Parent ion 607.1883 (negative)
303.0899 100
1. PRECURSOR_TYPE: [2M-H]-
2. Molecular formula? C14H13FN4O3
3. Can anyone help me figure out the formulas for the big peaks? 303.0899 C14H12FN4O3-
4. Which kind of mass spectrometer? Bruker timsTOF Pro 2
5. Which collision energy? 20 eV
6. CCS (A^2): 236.2
